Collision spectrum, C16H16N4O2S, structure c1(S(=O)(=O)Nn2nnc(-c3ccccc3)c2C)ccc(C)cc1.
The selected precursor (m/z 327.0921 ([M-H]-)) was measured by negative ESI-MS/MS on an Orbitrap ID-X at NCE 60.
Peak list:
{"masses": [63.962, 91.055, 107.050, 155.016],
 "heights": [74, 32, 7, 100],
 "ann": ["O2S-", "C7H7-", "", "C7H7O2S-"]}
